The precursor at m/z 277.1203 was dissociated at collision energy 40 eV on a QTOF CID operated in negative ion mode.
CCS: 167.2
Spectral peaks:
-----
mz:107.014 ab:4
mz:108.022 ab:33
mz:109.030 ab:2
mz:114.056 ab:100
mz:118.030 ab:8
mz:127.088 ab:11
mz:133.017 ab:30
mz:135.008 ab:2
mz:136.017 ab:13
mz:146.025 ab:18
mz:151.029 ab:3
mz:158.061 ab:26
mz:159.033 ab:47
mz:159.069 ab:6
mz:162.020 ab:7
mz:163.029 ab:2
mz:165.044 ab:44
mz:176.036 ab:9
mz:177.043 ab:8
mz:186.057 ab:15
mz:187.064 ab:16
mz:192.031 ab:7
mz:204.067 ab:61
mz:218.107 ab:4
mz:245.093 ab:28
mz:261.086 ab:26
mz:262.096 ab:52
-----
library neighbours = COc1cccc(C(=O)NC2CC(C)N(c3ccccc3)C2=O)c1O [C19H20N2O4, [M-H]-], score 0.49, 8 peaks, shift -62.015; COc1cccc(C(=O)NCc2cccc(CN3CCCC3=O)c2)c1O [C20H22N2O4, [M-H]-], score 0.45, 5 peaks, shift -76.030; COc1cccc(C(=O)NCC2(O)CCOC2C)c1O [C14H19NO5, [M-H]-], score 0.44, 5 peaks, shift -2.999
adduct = [M-H]-
formula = C14H18N2O4
fragments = 262.096 C13H14N2O4-, 204.067 C11H10NO3-, 159.033 C9H5NO2-
rdbe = 7
smiles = C1CCN(C(=O)c2cc(OC)ccc2O)C1C(=O)NC
